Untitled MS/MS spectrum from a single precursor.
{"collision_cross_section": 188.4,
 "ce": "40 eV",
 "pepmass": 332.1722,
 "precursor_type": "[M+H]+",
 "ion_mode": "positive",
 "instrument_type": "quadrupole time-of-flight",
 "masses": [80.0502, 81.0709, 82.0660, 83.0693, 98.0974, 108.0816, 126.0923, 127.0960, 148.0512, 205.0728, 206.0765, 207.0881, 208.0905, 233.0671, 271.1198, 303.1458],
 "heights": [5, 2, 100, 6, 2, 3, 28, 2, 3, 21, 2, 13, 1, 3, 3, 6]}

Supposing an [M+H]+ ion, M works out to 332.1722 - 1.0073 = 331.1649 Da.
Formula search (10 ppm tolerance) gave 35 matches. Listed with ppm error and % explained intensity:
C16H21N5O3 +1.5 ppm, 96%
C16H29NO2S2 +2.9 ppm, 94%
C14H26N3O4P -3.5 ppm, 94%
C12H25F3N3O2P +3.9 ppm, 95%
C14H20F3N5O +8.8 ppm, 96%
Result: C16H21N5O3 (+1.5 ppm, RDBE 9). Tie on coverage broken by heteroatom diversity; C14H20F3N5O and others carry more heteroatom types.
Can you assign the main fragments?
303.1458 C15H19N4O3+, loss of CH3N
271.1198 C14H15N4O2+, loss of C2H7NO
207.0881 C9H11N4O2+, loss of C7H11NO
205.0728 C9H9N4O2+, loss of C7H13NO
126.0923 C7H12NO+, loss of C9H10N4O2
108.0816 C7H10N+, loss of C9H12N4O3
82.0660 C5H8N+, loss of C11H14N4O3
80.0502 C5H6N+, loss of C11H16N4O3
Substructure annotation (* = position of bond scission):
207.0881 *Nc1cnc2c(c1)c(=O)n(C)c(=O)n2C
205.0728 *Nc1cnc2c(c1)c(=O)n(C)c(=O)n2C
126.0923 *C(=O)CCC1CCNC1
82.0660 *CC1CCNC1
Spectrum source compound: C1CNCC1CCC(=O)Nc1cnc2c(c1)c(=O)n(C)c(=O)n2C, C16H21N5O3.
